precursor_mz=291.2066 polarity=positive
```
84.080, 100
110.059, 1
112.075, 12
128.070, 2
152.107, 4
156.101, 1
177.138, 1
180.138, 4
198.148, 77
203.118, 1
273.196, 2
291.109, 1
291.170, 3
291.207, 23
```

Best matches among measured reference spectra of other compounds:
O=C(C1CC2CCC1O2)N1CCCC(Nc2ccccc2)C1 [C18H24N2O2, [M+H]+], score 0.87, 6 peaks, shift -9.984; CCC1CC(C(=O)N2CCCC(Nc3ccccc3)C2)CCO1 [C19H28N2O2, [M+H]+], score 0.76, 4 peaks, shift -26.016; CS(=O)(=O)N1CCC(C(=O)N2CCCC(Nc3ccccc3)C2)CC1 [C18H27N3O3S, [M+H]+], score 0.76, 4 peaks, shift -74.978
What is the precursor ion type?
[M+H]+
Possible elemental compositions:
C17H26N2O2 (-0.4 ppm), C12H27ClN6 (+2.6 ppm), C10H26N8S (-2.7 ppm), C14H27FN2O3 (-4.3 ppm), C10H23FN8O (+5.0 ppm)
Neutral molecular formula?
C17H26N2O2
Fragment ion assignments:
198.148 C11H20NO2+; 112.075 C6H10NO+; 84.080 C5H10N+
The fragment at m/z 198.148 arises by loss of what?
C6H7N
DBE:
6
Structure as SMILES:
CCC(C)C(O)C(=O)N1CCCC(Nc2ccccc2)C1
Instrument:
Orbitrap ID-X
CE:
NCE 20
